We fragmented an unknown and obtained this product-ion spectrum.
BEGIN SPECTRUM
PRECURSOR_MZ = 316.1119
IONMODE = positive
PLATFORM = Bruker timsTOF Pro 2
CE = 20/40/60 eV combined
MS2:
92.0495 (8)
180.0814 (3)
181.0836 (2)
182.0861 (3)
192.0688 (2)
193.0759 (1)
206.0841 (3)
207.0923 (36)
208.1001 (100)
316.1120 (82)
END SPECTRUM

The [M+H]+ assignment implies a neutral mass of 316.1119 - 1.0073 = 315.1046 Da.
Elemental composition C16H17N3O2S (+1.5 ppm, RDBE 10), picked from 47 formulas within 10 ppm.
Main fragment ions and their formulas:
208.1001 C14H12N2+, loss of C2H6NO2S
207.0923 C14H11N2+, loss of C2H7NO2S
206.0841 C14H10N2+, loss of C2H8NO2S
Annotated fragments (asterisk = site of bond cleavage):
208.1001 *c1ccc(-c2cn3ccc(C)cc3n2)cc1
207.0923 *c1ccc(-c2cn3ccc(C)cc3n2)cc1
206.0841 *c1ccc(-c2cn3ccc(C)cc3n2)cc1
Compound: Cc1ccn2cc(-c3ccc(S(=O)(=O)N(C)C)cc3)nc2c1; Formula: C16H17N3O2S
